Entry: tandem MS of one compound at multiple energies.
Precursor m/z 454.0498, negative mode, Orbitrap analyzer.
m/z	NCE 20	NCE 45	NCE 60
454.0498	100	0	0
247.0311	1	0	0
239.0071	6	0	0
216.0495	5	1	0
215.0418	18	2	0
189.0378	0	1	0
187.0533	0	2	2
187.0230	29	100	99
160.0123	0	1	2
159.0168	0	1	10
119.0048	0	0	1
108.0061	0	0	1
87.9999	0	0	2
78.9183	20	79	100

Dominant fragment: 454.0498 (C18H16BrF3N5O-) at low energy, 78.9183 (Br-) at high energy.
ADDUCT: [M-H]-
FRAGMENTS: 187.0230 C6H2F3N4-; 78.9183 Br-
FORMULA: C18H17BrF3N5O
SMILES: FC(F)(F)c1nnc2ccc(NCC3(c4cccc(Br)c4)CCOCC3)nn12
